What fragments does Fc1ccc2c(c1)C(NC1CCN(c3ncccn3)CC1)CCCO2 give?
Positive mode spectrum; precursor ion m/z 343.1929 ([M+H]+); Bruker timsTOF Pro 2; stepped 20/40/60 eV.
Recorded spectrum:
165.0716 <1.00> = C10H10FO+
109.0456 <0.55> = C7H6F+
162.1034 <0.21>
179.1296 <0.19> = C9H15N4+
125.0404 <0.15> = C7H6FO+
137.0769 <0.13> = C9H10F+
108.0566 <0.07>
343.1935 <0.05> = C19H24FN4O+
134.0721 <0.04>
117.0707 <0.03>
97.0455 <0.03> = C6H6F+
137.0406 <0.03> = C8H6FO+
115.0549 <0.02>
147.0610 <0.02> = C10H8F+
